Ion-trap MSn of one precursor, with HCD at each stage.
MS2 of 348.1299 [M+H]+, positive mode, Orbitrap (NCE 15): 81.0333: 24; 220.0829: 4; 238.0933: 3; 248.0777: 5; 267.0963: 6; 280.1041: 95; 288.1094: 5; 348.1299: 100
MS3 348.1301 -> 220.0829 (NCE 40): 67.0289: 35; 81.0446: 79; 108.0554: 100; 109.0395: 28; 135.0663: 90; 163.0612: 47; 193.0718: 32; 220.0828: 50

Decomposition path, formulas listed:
C15H18N5O5+ -(C6H8O3)-> C9H10N5O2+
So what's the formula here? C15H17N5O5. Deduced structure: COC(=O)Cn1c(NCc2ccco2)nc2c1c(=O)n(C)c(=O)n2C.
